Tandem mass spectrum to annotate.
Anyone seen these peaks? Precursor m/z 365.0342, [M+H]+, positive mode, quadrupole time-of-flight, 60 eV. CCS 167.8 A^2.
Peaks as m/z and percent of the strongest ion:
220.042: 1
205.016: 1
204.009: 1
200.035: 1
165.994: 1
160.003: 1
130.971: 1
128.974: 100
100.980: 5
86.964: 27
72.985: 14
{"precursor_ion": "C14H13ClF3N2O2S+", "fragments": "128.974 C5H2ClO2+", "formula": "C14H12ClF3N2O2S", "rdbe": "8", "groups": "amide; piperidine; furan; thiazole; trifluoromethyl; aryl chloride", "name": "1-(2-chlorofuran-3-carbonyl)-3-[4-(trifluoromethyl)-1,3-thiazol-2-yl]piperidine", "smiles": "C(=O)(c1ccoc1Cl)N1CCCC(c2nc(C(F)(F)F)cs2)C1"}
